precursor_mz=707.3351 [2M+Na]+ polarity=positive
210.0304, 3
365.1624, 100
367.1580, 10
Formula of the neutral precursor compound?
C15H26N4O3S
Which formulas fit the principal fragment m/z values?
210.0304 C6H9N3NaO2S+
Putative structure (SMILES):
Cc1nc(S(=O)(=O)NCCC(=O)N2CCCCCCC2)cn1C
Title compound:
N-[3-(azocan-1-yl)-3-oxopropyl]-1,2-dimethyl-1H-imidazole-4-sulfonamide
Which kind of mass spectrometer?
Bruker timsTOF Pro 2
CE:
20/40/60 eV combined
CCS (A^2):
257.1
